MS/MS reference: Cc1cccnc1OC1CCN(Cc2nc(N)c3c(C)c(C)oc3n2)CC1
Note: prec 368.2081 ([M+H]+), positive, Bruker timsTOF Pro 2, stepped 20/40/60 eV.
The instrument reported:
abundant [over 30%]: 176.0826 [C9H10N3O+],259.1558 [C14H19N4O+]. less abundant [5 to 30%]: 135.0558,149.0716 [C8H9N2O+],205.1091 [C10H13N4O+],368.2084 [C20H26N5O2+].
Ion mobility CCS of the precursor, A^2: 197.3
